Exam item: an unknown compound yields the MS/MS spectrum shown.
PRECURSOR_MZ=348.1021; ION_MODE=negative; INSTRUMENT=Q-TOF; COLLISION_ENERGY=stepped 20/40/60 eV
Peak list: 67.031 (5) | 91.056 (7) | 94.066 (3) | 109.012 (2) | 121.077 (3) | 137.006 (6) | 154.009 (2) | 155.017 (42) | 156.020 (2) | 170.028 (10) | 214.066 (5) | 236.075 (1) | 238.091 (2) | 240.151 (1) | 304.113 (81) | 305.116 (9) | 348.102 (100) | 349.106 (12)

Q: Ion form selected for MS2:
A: [M-H]-
Q: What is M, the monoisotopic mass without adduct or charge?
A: 349.1096
Q: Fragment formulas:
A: 304.113 C15H18N3O2S-, 170.028 C7H8NO2S-, 155.017 C7H7O2S-
Q: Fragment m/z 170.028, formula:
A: C7H8NO2S-
Q: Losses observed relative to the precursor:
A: CO2 (carbon dioxide) to 304.113
Q: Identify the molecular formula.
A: C16H19N3O4S
Q: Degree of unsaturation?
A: 9
Q: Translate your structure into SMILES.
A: Cc1ccccc1S(=O)(=O)N1CCCC(n2cc(C(=O)O)cn2)C1
Q: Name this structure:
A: 1-[1-(2-methylbenzenesulfonyl)piperidin-3-yl]-1H-pyrazole-4-carboxylic acid
